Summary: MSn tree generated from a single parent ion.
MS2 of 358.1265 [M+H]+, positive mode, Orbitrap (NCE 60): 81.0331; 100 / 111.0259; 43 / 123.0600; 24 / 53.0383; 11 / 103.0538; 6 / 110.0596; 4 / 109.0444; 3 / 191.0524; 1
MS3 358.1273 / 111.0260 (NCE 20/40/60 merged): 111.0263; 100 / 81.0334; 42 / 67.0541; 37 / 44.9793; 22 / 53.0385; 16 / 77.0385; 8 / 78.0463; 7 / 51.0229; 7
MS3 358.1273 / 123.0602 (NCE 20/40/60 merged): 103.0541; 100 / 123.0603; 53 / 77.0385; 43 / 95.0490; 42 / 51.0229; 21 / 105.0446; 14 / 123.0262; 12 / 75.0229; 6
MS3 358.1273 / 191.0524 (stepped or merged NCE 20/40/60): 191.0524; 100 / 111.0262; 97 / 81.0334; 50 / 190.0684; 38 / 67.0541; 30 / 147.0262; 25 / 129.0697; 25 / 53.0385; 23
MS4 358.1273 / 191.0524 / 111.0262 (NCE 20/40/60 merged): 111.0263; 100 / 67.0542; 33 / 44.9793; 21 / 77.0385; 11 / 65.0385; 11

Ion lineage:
C20H21FNO2S+, minus C14H14FNO2 gives C6H7S+
C20H21FNO2S+, minus C12H13NO2S gives C8H8F+
C20H21FNO2S+, minus C9H10FNO gives C11H11OS+, minus C5H4O gives C6H7S+
Provide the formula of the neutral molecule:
C20H20FNO2S
In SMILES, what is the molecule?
N(CCc1cccs1)(Cc1ccoc1)C(=O)CCc1ccccc1F
